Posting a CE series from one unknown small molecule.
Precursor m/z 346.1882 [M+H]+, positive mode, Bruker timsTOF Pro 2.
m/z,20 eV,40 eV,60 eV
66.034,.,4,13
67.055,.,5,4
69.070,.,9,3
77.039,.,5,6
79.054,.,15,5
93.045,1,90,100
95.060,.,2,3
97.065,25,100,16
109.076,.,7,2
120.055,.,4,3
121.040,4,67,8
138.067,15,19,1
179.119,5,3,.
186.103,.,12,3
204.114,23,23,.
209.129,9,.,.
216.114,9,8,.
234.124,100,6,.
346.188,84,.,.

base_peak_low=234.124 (C12H16N3O2+); base_peak_high=93.045 (C5H5N2+)
Based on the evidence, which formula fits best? C17H23N5O3
Connectivity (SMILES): Cc1cnc(C(=O)NC(c2nc(C(C)C)no2)C2CCOCC2)cn1
